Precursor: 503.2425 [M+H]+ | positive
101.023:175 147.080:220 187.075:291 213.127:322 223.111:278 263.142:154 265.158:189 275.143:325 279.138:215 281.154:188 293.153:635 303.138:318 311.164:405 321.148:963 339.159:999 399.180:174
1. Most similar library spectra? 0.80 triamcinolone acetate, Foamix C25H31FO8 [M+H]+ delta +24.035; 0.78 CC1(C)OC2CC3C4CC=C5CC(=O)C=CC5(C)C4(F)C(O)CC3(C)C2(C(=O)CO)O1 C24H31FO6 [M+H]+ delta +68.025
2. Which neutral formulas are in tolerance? C18H36ClF5N4O4 (+1.4 ppm), C24H40ClN2O5P (-2.2 ppm), C28H35FO7 (-2.9 ppm), C16H33ClF6N8O (-3.5 ppm), C29H33F3O4 (+4.2 ppm); 128 CHNOPSFCl formulas within 5 ppm
3. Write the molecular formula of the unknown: C28H35FO7
4. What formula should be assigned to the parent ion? C28H36FO7+
5. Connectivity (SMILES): C12CC3C4CCC5=CC(=O)C=CC5(C)C4(F)C(O)CC3(C)C1(C(=O)COC(C)=O)OC1(CCCC1)O2
6. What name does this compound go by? amcinonide
7. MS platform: Orbitrap ID-X
8. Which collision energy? NCE 20%
